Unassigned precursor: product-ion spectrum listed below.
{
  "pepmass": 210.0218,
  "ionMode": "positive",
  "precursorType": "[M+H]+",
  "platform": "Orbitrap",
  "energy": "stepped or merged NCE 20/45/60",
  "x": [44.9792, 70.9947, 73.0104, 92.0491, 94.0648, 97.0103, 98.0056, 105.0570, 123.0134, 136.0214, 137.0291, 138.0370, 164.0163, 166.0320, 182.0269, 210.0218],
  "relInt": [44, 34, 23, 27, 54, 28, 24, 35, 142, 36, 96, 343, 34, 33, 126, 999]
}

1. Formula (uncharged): C9H7NO3S
2. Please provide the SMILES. c1(-c2ccco2)nc(C(=O)O)c(C)s1
3. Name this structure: 2-(furan-2-yl)-5-methyl-1,3-thiazole-4-carboxylic acid
